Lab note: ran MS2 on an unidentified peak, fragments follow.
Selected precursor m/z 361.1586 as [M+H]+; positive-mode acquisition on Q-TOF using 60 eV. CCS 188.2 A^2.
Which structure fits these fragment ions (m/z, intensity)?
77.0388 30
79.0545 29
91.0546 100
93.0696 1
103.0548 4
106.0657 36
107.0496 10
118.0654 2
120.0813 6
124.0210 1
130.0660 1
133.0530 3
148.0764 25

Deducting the [M+H]+ adduct from the precursor gives 361.1586 - 1.0073 = 360.1513 Da.
There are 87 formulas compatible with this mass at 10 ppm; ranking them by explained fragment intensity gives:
C12H24N8OS2 -0.3 ppm, 100%
C17H18F2N6O +0.9 ppm, 100%
C19H22ClFN4 -1.1 ppm, 100%
C19H24N2O3S +1.6 ppm, 100%
C11H20N8O6 +2.1 ppm, 100%
The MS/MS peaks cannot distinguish C19H24N2O3S from C11H20N8O6. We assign C19H24N2O3S (+1.6 ppm error, RDBE 9).
Assigned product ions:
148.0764 C9H10NO+, loss of C10H15NO2S
120.0813 C8H10N+, loss of C11H15NO3S
106.0657 C7H8N+, loss of C12H17NO3S
103.0548 C8H7+, loss of C11H18N2O3S
91.0546 C7H7+, loss of C12H18N2O3S; benzyl/tropylium
79.0545 C6H7+, loss of C13H18N2O3S
77.0388 C6H5+, loss of C13H20N2O3S; phenyl
We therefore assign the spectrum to c1(S(=O)(=O)NC(C)CCc2ccccc2)ccc(C)c(NC(C)=O)c1, a compound of formula C19H24N2O3S.
